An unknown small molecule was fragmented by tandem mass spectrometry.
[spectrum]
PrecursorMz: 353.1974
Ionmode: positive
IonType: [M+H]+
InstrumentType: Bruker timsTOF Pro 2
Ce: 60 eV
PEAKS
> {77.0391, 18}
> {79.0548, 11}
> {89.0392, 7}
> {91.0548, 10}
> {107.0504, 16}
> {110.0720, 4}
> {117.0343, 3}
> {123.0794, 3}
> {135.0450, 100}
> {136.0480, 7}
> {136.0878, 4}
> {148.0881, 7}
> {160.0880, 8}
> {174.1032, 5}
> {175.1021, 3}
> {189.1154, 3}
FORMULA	C20H24N4O2
GROUPS	carboxylic acid; tertiary amine; benzene ring; pyrrolidine
SMILES	O=C(O)c1cccc(CN2CC(c3nc(C4CC4)n[nH]3)C(C3CC3)C2)c1
NAME	3-{[(3R,4R)-3-cyclopropyl-4-(3-cyclopropyl-1H-1,2,4-triazol-5-yl)pyrrolidin-1-yl]methyl}benzoic acid
